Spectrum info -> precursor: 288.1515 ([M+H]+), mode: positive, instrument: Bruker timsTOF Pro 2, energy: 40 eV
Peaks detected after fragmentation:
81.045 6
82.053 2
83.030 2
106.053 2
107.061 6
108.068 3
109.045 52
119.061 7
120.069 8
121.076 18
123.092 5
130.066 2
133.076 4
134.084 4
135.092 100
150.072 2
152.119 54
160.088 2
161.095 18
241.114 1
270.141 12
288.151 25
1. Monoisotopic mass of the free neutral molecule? 287.1434
2. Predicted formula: C16H18FN3O
3. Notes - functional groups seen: amide, benzene ring, imidazole, aryl fluoride
4. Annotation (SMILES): n1ccn2c1CC(CNC(=O)Cc1ccccc1F)CC2
